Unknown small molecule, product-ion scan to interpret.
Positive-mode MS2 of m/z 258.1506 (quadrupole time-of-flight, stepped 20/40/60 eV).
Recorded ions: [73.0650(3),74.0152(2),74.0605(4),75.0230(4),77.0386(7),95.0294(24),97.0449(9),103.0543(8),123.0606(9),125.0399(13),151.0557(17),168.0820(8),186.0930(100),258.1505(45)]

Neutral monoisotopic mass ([M+H]+): 258.1506 - 1.0073 = 257.1433 Da
Against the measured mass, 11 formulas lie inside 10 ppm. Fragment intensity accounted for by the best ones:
C13H20FNO3 +2.3 ppm, 85%
C7H21FN5O2P +6.4 ppm, 72%
C16H19NO2 +6.8 ppm, 72%
C6H17F2N7O2 +8.3 ppm, 78%
C13H20FNO3 (+2.3 ppm, RDBE 4) gives the best fit to the product ions.
Sub-formulas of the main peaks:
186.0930 C9H13FNO2+, loss of C4H8O
168.0820 C9H11FNO+, loss of C4H10O2
151.0557 C9H8FO+, loss of C4H13NO2
125.0399 C7H6FO+, loss of C6H15NO2
123.0606 C8H8F+, loss of C5H13NO3
97.0449 C6H6F+, loss of C7H15NO3
95.0294 C6H4F+, loss of C7H17NO3
Cleaved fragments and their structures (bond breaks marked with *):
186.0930 *NCC(O)COc1ccc(F)cc1
168.0820 *NCC(*)COc1ccc(F)cc1
151.0557 *CC(*)COc1ccc(F)cc1
125.0399 *COc1ccc(F)cc1
In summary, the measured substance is CC(C)(CO)NCC(O)COc1ccc(F)cc1, of composition C13H20FNO3.
